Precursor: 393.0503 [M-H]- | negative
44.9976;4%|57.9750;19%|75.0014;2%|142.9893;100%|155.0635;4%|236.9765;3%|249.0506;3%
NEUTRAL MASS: 394.0576
FORMULA: C18H19ClN2O2S2
SMILES: CC1(C)CC2(CC(c3cccs3)c3cc(Cl)c(O)cc3O2)NC(=S)N1
INSTRUMENT: Orbitrap ID-X
COLLISION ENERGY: NCE 30
